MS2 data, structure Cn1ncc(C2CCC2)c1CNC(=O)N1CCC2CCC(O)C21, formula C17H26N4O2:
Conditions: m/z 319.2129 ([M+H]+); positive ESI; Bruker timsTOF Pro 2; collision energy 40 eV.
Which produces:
{"mass": [109.077, 121.077, 126.092, 137.108, 149.108, 154.087, 164.083, 192.114], "height": [22, 65, 41, 63, 22, 100, 28, 86]}
